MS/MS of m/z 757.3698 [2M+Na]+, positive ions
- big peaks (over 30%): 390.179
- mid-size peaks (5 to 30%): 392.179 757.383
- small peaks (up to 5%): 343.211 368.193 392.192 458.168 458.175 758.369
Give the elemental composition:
C21H25N3O3
Instrument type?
Bruker timsTOF Pro 2
Energy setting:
20 eV
Collision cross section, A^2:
285.1
